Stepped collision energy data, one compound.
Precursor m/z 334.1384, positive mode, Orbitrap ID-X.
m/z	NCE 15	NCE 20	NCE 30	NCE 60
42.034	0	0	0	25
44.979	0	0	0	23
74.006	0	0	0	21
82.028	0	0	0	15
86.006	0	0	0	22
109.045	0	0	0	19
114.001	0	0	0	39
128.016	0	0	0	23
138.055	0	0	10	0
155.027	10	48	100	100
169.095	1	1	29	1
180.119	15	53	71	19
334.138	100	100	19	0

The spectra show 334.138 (C17H21FN3OS+) as the strongest signal at low energy, with 155.027 (C6H7N2OS+) taking its place at high energy.
Q: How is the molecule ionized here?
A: [M+H]+
Q: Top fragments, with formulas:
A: 180.119 C11H15FN+, 155.027 C6H7N2OS+, 128.016 C5H6NOS+, 109.045 C7H6F+, 82.028 C4H4NO+, 42.034 C2H4N+
Q: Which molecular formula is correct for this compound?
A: C17H20FN3OS
Q: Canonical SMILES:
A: CNc1snc(C)c1C(=O)N1CCC(Cc2ccc(F)cc2)C1
